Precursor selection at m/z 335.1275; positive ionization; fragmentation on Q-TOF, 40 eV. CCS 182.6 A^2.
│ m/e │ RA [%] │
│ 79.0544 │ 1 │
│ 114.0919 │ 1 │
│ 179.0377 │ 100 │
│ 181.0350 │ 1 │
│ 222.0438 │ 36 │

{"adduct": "[M+H]+", "formula": "C16H19ClN4O2", "smiles": "Cn1c(CNC(=O)N2CC3C(CO)C3C2)nc2cccc(Cl)c21"}
